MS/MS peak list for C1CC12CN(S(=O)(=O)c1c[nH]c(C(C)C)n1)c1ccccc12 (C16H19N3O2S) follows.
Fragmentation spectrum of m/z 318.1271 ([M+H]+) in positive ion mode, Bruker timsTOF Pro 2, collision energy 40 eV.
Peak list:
90.047 <21>
117.058 <999>
130.066 <309>
144.082 <158>
